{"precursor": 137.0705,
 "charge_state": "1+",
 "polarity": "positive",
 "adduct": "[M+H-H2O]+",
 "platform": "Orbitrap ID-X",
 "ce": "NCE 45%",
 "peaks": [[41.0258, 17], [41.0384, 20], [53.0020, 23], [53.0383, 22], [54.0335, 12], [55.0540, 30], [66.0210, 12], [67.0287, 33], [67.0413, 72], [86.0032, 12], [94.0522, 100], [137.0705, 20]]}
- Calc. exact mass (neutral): 154.0742
- Formula: C7H10N2O2
- What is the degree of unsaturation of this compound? 4
- Key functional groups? carboxylic acid; pyrazole
- Canonical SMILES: CC(C)c1cc(C(=O)O)n[nH]1
